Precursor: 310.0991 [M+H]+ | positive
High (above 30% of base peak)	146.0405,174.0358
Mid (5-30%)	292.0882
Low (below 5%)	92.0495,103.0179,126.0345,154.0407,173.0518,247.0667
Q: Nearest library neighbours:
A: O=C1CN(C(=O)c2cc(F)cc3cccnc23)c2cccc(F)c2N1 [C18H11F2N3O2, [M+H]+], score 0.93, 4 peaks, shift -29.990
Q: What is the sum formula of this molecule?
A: C17H12FN3O2
Q: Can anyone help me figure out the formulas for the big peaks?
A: 292.0882 C17H11FN3O+; 174.0358 C10H5FNO+; 146.0405 C9H5FN+
Q: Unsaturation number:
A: 13
Q: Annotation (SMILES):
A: c1ccc(NC(=O)c2cc(F)cc3cccnc23)cc1C(N)=O
Q: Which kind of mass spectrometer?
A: Bruker timsTOF Pro 2
Q: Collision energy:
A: 40 eV
Q: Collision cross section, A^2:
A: 173.1
